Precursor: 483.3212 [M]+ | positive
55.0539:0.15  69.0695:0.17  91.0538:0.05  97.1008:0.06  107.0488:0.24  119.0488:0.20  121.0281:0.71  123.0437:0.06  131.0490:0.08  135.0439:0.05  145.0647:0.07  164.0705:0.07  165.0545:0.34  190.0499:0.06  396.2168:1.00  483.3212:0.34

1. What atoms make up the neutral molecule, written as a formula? C29H43N2O4+
2. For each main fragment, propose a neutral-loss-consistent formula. 396.2168 C24H30NO4+; 121.0281 C7H5O2+; 107.0488 C7H7O+
3. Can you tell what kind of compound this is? Benzenoids > Benzene and substituted derivatives > Anilides
4. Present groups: ester, amide, quaternary ammonium, benzene ring, long alkyl chain
5. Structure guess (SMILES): CCCCCCCCOc1ccccc1C(=O)Nc1ccc(C(=O)OCC[N+](C)(CC)CC)cc1
6. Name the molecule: Otilonium
7. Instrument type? Orbitrap ID-X
8. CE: merged NCE 20/30/60
